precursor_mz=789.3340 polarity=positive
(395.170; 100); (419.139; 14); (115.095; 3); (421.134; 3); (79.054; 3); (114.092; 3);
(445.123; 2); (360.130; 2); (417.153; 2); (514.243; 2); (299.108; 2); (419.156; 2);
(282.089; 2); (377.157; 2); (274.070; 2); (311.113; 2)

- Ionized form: [2M+H]+
- Which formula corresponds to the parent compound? C19H21F3N4O2
- The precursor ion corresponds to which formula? C38H43F6N8O4+
- What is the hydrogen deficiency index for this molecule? 10
- SMILES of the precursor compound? CCc1c(NC(=O)NCC23CC(CO2)C3)cnn1-c1cccc(C(F)(F)F)c1
- Instrument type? Bruker timsTOF Pro 2
- Collision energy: 20/40/60 eV combined
- CCS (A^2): 268.4
